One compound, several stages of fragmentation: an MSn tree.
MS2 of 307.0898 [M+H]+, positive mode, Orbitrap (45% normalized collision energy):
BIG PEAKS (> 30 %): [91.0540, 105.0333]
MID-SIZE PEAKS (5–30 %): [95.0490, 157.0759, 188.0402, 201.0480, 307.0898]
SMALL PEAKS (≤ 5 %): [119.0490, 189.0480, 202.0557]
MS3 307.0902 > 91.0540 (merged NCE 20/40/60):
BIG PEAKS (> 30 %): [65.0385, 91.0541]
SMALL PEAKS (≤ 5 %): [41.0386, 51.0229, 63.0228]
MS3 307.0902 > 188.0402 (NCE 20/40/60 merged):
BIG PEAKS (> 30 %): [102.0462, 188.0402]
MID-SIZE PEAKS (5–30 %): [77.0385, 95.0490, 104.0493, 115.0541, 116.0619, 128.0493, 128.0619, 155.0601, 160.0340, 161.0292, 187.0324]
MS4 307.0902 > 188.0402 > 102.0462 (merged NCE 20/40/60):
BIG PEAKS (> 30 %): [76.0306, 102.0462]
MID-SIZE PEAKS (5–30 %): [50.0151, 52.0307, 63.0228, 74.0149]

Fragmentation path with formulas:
C18H15N2OS+ -(C11H8N2OS)-> C7H7+
C18H15N2OS+ -(C8H7O)-> C10H8N2S+ -(C2H2N2S)-> C8H6+
1. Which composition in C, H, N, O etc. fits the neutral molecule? C18H14N2OS
2. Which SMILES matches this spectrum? O=C(CSc1ccc(-c2ccccc2)nn1)c1ccccc1
